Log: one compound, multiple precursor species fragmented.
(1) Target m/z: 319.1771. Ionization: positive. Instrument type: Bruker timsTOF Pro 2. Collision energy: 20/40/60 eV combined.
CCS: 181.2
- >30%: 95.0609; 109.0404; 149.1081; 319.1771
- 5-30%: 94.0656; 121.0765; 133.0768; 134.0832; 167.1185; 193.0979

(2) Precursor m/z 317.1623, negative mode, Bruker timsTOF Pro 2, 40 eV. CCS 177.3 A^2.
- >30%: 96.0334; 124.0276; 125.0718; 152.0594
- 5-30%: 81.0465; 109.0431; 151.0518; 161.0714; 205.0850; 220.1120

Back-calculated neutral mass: 318.1698 from 319.1771 as [M+H]+; 318.1696 from 317.1623 as [M-H]-.
formula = C16H22N4O3
fragments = from the [M-H]- precursor, 152.0594 C7H8N2O2-, 125.0718 C6H9N2O-, 124.0276 C5H4N2O2-, 96.0334 C4H4N2O-, 81.0465 C4H5N2-
smiles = CCc1onc(C)c1NC(=O)C1CCCOC1c1cnn(C)c1
